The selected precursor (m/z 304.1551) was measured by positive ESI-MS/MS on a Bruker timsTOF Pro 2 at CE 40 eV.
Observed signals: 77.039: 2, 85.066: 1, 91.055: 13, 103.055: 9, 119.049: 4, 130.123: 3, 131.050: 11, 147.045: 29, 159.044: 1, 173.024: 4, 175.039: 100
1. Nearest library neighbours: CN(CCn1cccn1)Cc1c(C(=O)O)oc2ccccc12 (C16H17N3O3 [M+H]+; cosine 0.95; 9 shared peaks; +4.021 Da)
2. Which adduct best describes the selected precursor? [M+H]+
3. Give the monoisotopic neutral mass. 303.1471
4. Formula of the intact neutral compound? C17H21NO4
5. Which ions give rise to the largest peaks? 175.039 C10H7O3+, 173.024 C10H5O3+, 147.045 C9H7O2+, 131.050 C9H7O+, 130.123 C7H16NO+, 119.049 C8H7O+, 103.055 C8H7+, 91.055 C7H7+
6. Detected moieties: carboxylic acid; tertiary amine; benzene ring; furan
7. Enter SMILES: CCN(Cc1c(C(=O)O)oc2ccccc12)C1CCCOC1
8. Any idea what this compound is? 3-{[ethyl(oxan-3-yl)amino]methyl}-1-benzofuran-2-carboxylic acid
